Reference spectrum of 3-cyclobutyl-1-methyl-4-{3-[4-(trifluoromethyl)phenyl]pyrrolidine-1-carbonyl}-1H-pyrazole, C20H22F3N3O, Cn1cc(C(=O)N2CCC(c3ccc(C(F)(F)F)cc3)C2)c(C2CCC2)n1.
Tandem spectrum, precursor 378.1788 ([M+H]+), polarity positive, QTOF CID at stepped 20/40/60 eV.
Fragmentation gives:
**30-100%** 123.056 [C6H7N2O+] / 378.179 [C20H23F3N3O+]
**5-30%** 135.056 [C7H7N2O+] / 135.092 / 137.071 [C7H9N2O+] / 159.042 [C8H6F3+] / 163.087 [C9H11N2O+] / 179.067 / 199.074 [C11H10F3+] / 336.132 [C17H17F3N3O+]
**0-5%** 82.029 [C4H4NO+] / 165.102 [C9H13N2O+]
